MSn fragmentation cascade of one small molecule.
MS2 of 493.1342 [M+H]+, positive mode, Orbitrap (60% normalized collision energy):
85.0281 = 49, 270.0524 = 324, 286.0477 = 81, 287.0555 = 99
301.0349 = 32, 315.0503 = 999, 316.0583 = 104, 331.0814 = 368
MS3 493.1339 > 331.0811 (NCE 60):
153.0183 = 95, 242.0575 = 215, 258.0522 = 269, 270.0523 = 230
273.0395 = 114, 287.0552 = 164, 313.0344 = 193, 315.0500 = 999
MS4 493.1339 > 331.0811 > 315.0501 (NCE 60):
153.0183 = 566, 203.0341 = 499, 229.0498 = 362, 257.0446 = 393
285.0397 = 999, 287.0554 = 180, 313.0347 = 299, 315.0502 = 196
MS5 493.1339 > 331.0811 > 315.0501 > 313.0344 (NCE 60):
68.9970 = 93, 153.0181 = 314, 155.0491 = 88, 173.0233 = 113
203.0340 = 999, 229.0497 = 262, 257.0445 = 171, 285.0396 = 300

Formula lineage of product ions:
C23H25O12+ -(C6H10O5)-> C17H15O7+ -(CH4)-> C16H11O7+ -(H2)-> C16H9O7+
So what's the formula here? C23H24O12. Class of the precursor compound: Phenylpropanoids and polyketides > Flavonoids > Flavonoid glycosides. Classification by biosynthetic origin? Shikimates and Phenylpropanoids > Flavonoids. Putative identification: Tricin 5-glucoside. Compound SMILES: COc1cc(-c2cc(=O)c3c(OC4OC(CO)C(O)C(O)C4O)cc(O)cc3o2)cc(OC)c1O.
